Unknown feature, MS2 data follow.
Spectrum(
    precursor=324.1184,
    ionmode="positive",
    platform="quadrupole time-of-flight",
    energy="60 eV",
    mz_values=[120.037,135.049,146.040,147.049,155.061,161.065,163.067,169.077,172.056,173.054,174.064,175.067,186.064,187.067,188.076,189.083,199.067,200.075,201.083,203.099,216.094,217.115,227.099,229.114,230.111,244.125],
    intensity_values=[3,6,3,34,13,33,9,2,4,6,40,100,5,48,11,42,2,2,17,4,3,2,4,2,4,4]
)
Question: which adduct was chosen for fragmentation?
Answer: [M+H]+
Question: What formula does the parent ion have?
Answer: C15H19FN3O2S+
Question: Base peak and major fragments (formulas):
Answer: 201.083 C12H10FN2+; 189.083 C11H10FN2+; 187.067 C11H8FN2+; 175.067 C10H8FN2+; 147.049 C6H11O2S+
Question: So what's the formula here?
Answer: C15H18FN3O2S
Question: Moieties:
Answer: aniline nitrogen; sulfonamide; benzene ring; pyridine; piperidine; aryl fluoride
Question: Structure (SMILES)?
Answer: CS(=O)(=O)NC1CCCN(c2ccnc3cc(F)ccc23)C1
